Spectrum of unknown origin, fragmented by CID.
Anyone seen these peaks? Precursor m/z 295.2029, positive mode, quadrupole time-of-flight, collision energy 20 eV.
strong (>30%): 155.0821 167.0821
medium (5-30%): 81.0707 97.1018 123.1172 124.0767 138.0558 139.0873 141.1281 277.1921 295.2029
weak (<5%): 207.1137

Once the [M+H]+ adduct is accounted for, M = 295.2029 - 1.0073 = 294.1956 Da.
Formula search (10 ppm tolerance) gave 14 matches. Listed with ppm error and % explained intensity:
C9H26N8OS +2.0 ppm, 31%
C16H26N2O3 +4.4 ppm, 100%
C11H27ClN6O +7.3 ppm, 83%
Assigned: C16H26N2O3; ppm error +4.4; rings + double bonds 5.
Interpreting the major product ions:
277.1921 C16H25N2O2+, loss of water (H2O)
167.0821 C8H11N2O2+, loss of C8H16O
155.0821 C7H11N2O2+, loss of C9H16O
138.0558 C7H8NO2+, loss of C9H19NO
123.1172 C9H15+, loss of C7H12N2O3
Which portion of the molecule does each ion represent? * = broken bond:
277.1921 *CCC(CNC(=O)c1cc(C(C)C)on1)C(*)C(C)(C)C
167.0821 *CNC(=O)c1cc(C(C)C)on1
155.0821 *NC(=O)c1cc(C(C)C)on1
138.0558 *C(=O)c1cc(C(C)C)on1
The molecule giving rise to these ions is CC(C)c1cc(C(=O)NCC2CCOC2C(C)(C)C)no1 (C16H26N2O3).
